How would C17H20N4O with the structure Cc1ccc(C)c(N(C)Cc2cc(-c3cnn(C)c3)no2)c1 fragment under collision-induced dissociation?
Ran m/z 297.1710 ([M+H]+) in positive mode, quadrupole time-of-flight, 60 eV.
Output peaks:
77.0388 6 C6H5+
79.0545 3
91.0545 8 C7H7+
93.0703 5 C7H9+
103.0548 4 C8H7+
105.0705 7 C8H9+
117.0705 2 C9H9+
118.0656 3 C8H8N+
118.0781 2 C9H10+
120.0812 100 C8H10N+
132.0813 8 C9H10N+
134.0971 24 C9H12N+
135.1044 12 C9H13N+
148.1131 5 C10H14N+
